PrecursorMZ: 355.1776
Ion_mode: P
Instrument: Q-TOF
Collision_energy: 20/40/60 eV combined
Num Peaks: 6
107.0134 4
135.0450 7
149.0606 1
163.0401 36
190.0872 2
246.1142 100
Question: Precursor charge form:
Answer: [M+H]+
Question: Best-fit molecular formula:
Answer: C19H22N4O3
Question: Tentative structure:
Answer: O=C(c1ccc2c(c1)OCCO2)N1CCCC1Cn1cc(C2CC2)nn1
Question: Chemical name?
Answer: 4-cyclopropyl-1-{[(2S)-1-(2,3-dihydro-1,4-benzodioxine-6-carbonyl)pyrrolidin-2-yl]methyl}-1H-1,2,3-triazole
